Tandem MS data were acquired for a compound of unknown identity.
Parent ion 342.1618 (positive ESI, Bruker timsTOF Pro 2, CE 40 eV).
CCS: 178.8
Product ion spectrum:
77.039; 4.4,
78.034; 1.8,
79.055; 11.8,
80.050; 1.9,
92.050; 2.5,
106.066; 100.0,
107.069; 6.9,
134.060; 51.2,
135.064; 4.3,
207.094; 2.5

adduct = [M+H]+
formula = C19H20FN3O2
smiles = CN(C(=O)c1cccn1C1CC1)C1CCN(c2ccccc2F)C1=O
name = 1-cyclopropyl-N-[1-(2-fluorophenyl)-2-oxopyrrolidin-3-yl]-N-methyl-1H-pyrrole-2-carboxamide
